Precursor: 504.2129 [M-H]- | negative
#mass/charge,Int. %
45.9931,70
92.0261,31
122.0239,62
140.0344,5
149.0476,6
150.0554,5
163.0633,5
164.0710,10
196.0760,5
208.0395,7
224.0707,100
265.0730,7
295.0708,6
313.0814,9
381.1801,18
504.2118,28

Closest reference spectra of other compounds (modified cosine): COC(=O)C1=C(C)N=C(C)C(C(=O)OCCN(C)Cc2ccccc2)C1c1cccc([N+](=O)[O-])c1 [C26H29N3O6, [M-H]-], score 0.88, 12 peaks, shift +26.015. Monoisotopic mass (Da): 505.2213. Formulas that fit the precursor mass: C14H33F5N7O5P (+0.2 ppm), C20H34F2N7O2PS (+0.3 ppm), C28H31N3O6 (-2.2 ppm), C20H38ClF2N3O5S (+2.6 ppm), C22H29F2N9OS (+3.5 ppm); 125 CHNOPSFCl formulas within 5 ppm. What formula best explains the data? C28H31N3O6. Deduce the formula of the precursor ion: C28H30N3O6-. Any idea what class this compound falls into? Organoheterocyclic compounds > Piperidines > Benzylpiperidines. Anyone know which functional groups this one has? ester, methoxy, tertiary amine, nitro, benzene ring, piperidine. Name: Benidipine. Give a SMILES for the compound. COC(=O)C1=C(C)NC(C)=C(C(=O)OC2CCCN(Cc3ccccc3)C2)C1c1cccc([N+](=O)[O-])c1. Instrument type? Orbitrap ID-X, MSn scans merged into one pseudo-MS2. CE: merged NCE 20/30/40/60.
